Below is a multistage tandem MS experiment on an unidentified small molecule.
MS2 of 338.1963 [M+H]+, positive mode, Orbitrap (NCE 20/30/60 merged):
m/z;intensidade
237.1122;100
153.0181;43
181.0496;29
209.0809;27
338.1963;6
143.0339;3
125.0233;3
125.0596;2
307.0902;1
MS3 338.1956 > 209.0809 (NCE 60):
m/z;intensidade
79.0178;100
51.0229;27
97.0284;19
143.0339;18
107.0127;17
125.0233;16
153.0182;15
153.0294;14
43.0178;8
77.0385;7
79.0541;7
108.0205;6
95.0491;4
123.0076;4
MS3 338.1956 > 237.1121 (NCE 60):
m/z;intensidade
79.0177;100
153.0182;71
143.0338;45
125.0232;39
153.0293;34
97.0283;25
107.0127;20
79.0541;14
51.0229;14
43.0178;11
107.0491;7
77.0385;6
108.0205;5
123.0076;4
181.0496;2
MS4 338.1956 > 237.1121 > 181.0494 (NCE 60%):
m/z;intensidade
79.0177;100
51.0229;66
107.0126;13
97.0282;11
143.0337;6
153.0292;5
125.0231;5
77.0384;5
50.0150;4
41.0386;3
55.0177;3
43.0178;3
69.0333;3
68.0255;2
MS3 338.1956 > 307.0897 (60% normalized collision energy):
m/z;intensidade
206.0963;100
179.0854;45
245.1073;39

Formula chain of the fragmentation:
C18H28NO5+ -(C7H15NO)-> C11H13O4+
C18H28NO5+ -(C5H11NO)-> C13H17O4+ -(C4H8)-> C9H9O4+
Formula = C18H27NO5
Smiles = CCOc1cc(C(=O)NCC2CCCO2)cc(OCC)c1OCC
